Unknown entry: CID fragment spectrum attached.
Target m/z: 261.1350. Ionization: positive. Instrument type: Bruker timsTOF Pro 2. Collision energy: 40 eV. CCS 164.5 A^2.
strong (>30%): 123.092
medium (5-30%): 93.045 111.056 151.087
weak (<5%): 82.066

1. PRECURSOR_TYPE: [M+H]+
2. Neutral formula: C13H16N4O2
3. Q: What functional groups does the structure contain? amide; phenol; pyridine; pyrazole
4. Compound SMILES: Cc1nn(C)c(C)c1CC(=O)Nc1cccnc1O
